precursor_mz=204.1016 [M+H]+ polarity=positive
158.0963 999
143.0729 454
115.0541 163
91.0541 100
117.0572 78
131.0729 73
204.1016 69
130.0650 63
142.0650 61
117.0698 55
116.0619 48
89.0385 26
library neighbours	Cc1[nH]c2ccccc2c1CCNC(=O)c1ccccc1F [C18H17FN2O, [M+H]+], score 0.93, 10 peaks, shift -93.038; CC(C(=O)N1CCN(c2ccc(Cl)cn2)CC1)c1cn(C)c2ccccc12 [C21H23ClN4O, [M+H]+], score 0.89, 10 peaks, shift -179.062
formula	C12H13NO2
fragments	158.0963 C11H12N+, 143.0729 C10H9N+, 115.0541 C9H7+
smiles	CC(C(=O)O)c1cn(C)c2ccccc12
instrument	Orbitrap ID-X, MSn scans merged into one pseudo-MS2
collision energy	merged NCE 20/30/40/60
